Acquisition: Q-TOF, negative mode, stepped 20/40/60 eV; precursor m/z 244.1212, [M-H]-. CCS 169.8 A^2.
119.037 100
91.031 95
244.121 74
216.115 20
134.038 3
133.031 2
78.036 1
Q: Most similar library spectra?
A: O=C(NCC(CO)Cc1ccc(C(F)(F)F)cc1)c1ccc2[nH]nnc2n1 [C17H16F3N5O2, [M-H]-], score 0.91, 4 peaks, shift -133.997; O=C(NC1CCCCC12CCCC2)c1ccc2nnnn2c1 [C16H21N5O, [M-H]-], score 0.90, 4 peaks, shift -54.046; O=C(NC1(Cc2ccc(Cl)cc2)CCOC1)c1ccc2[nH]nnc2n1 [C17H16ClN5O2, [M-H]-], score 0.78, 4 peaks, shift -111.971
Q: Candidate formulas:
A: C9H16FN5O2 (-1.3 ppm), C12H15N5O (+3.3 ppm), C11H20ClN3O (-4.1 ppm), C6H17F2N5O3 (-6.0 ppm), C11H19NO5 (+8.8 ppm); 8 CHNOPSFCl formulas within 10 ppm
Q: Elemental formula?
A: C12H15N5O
Q: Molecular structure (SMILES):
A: O=C(NC1CCCCC1)c1ccc2nnnn2c1
